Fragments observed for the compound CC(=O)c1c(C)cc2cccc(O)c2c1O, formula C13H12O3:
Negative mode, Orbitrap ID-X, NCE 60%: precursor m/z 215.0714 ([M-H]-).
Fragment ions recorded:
m/z | I(rel) | annotation
---: | ---: | ---:
59.0133 | 2 | 
144.0573 | 35 | C10H8O-
158.0366 | 3 | C10H6O2-
172.0522 | 100 | C11H8O2-
173.0599 | 84 | C11H9O2-
215.0704 | 21 | C13H11O3-
